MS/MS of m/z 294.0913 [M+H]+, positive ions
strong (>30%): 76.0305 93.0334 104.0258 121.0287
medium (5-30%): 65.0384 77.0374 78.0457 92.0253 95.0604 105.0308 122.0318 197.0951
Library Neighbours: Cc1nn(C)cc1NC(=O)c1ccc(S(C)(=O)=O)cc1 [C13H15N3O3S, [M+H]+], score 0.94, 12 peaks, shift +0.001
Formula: C13H15N3O3S
Fragments: 197.0951 C12H11N3+, 104.0258 C5H2N3+, 95.0604 C5H7N2+, 92.0253 C4H2N3+, 78.0457 C6H6+, 76.0305 C6H4+
Groups: amide; sulfone; benzene ring; pyrazole
Smiles: Cc1n[nH]c(C)c1NC(=O)c1ccc(S(C)(=O)=O)cc1
Instrument: Bruker timsTOF Pro 2
Collision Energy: 60 eV
Ccs: 181.7
